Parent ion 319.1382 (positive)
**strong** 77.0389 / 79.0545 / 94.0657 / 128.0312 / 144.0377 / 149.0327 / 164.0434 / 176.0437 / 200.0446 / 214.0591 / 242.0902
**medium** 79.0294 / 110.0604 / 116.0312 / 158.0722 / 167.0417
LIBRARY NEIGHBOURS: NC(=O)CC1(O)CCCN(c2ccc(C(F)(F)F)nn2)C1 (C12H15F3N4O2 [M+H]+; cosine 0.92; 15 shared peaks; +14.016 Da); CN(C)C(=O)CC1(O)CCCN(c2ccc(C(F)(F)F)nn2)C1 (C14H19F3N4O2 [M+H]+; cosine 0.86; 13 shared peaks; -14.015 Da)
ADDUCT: [M+H]+
NEUTRAL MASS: 318.1304
FORMULA: C13H17F3N4O2
FRAGMENTS: 242.0902 C11H11F3N3+; 214.0591 C9H7F3N3+; 176.0437 C6H5F3N3+
SMILES: CNC(=O)CC1(O)CCCN(c2ccc(C(F)(F)F)nn2)C1
INSTRUMENT: Bruker timsTOF Pro 2
COLLISION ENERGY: 60 eV
CCS: 166.7
